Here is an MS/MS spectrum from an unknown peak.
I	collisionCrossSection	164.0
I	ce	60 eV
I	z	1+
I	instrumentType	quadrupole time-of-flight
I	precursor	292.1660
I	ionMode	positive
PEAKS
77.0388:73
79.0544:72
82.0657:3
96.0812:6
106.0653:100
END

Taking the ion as [M+H]+, the neutral mass is 292.1660 - 1.0073 = 291.1587 Da.
Taking C15H21N3O3 from the 14 candidates at 10 ppm (+1.5 ppm error, RDBE 7).
Observed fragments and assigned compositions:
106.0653 C7H8N+, loss of C8H14N2O3
96.0812 C6H10N+, loss of C9H12N2O3
79.0544 C6H7+, loss of C9H15N3O3
77.0388 C6H5+, loss of C9H17N3O3
For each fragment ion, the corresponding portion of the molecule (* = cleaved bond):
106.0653 *c1ccc(C)c(C)n1
The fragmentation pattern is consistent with c1cc(C)c(C)nc1C(=O)N1CCCC(O)(CC(N)=O)C1, formula C15H21N3O3.
